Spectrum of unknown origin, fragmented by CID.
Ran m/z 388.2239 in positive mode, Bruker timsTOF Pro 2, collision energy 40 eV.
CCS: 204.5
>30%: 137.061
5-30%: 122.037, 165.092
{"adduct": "[M+H]+", "neutral_mass": "387.2158", "precursor_ion": "C21H30N3O4+", "fragments": "165.092 C10H13O2+, 137.061 C8H9O2+", "formula": "C21H29N3O4", "rdbe": "9", "groups": "methoxy, tertiary amine, benzene ring, piperidine", "smiles": "CCOc1ccc(CN2CCC(OC)(c3nc(C4CC4)no3)CC2)cc1OC"}
